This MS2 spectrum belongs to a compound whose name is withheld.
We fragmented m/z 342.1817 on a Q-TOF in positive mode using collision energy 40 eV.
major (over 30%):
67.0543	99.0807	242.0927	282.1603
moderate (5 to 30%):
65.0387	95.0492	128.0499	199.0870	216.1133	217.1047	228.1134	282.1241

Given [M+H]+, one obtains M = 342.1817 - 1.0073 = 341.1744 Da.
Mass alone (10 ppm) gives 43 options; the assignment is C19H23N3O3, error +1.4 ppm, RDBE 10.
Which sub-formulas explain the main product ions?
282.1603 C17H20N3O+, loss of C2H4O2
282.1241 C16H16N3O2+, loss of C3H8O
242.0927 C13H12N3O2+, loss of C6H12O
228.1134 C13H14N3O+, loss of C6H10O2
216.1133 C12H14N3O+, loss of C7H10O2
199.0870 C12H11N2O+, loss of C7H13NO2
128.0499 C9H6N+, loss of C10H18N2O3
99.0807 C6H11O+, loss of C13H13N3O2
67.0543 C5H7+, loss of C14H17N3O3
Substructure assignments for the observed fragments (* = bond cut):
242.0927 *C(=O)Nc1cc(C(=O)NCC)c2ccccc2n1
216.1133 *Nc1cc(C(=O)NCC)c2ccccc2n1
199.0870 *c1cc(C(=O)NCC)c2ccccc2n1
128.0499 *c1cc(*)c2ccccc2n1
Correct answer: C(C)NC(=O)c1cc(NC(=O)C2(COC)CCC2)nc2ccccc12 with formula C19H23N3O3
